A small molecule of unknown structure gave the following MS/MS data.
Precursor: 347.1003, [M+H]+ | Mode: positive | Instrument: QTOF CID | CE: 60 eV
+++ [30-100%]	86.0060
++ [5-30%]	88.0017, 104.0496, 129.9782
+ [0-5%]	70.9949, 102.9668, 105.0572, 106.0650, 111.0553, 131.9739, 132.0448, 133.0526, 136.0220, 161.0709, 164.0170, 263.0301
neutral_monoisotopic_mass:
346.0922
Deduce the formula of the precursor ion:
C16H19N4OS2+
Q: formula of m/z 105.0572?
C7H7N+
Provide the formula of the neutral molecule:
C16H18N4OS2
Functional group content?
nitrile; urea; benzene ring; thiazole
Inferred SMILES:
Cc1csc(Sc2ccc(NC(=O)N(C)CCC#N)c(C)c2)n1
Assigned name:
3-(2-cyanoethyl)-3-methyl-1-{2-methyl-4-[(4-methyl-1,3-thiazol-2-yl)sulfanyl]phenyl}urea
